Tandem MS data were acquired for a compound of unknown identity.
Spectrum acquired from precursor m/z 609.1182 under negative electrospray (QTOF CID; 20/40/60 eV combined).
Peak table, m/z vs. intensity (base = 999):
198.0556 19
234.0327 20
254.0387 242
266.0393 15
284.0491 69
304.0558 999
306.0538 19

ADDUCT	[2M-H]-
FORMULA	C13H14ClF2NO3
SMILES	O=C(c1cc(O)ccc1Cl)N1CCC(F)(F)C(CO)C1
